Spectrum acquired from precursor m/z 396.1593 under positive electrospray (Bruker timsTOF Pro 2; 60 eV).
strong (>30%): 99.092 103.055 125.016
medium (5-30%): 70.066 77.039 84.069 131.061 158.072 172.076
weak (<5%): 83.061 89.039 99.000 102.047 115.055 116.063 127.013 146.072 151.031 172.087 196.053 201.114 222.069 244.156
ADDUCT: [M+H]+
NEUTRAL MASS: 395.1513
FRAGMENTS: 158.072 C9H8N3+; 125.016 C7H6Cl+; 103.055 C8H7+; 99.092 C5H11N2+; 77.039 C6H5+
FORMULA: C21H22ClN5O
GROUPS: amide; tertiary amine; benzene ring; piperazine; aryl chloride
NAME: 2-(4-chlorophenyl)-1-{4-[(1-phenyl-1H-1,2,4-triazol-3-yl)methyl]piperazin-1-yl}ethan-1-one
SMILES: O=C(Cc1ccc(Cl)cc1)N1CCN(Cc2ncn(-c3ccccc3)n2)CC1
